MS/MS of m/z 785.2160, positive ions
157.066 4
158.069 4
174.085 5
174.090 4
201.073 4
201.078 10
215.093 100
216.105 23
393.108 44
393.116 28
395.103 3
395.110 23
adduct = [2M+H]+
formula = C21H17ClN4O2
smiles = c1cc(NC(=O)COc2ccc(Cl)c3ccccc23)cc(-c2nncn2C)c1
instrument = Bruker timsTOF Pro 2
collision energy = 60 eV
ccs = 267.4
